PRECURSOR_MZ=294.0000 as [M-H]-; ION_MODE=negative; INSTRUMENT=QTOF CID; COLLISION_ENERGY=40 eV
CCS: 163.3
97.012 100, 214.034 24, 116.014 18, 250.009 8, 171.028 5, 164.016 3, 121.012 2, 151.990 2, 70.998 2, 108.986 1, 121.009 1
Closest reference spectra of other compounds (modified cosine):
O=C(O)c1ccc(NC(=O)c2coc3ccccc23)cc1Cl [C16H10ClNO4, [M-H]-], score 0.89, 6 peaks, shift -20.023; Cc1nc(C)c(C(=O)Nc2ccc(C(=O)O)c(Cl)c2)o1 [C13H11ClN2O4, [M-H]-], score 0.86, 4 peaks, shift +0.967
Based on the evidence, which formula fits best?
C13H10ClNO3S
Parent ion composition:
C13H9ClNO3S-
Fragmentation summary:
250.009 C12H9ClNOS-; 214.034 C12H8NOS-; 116.014 C7H2NO-; 97.012 C5H5S-
Translate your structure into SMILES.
c1(Cl)cc(NC(=O)c2cscc2C)ccc1C(=O)O
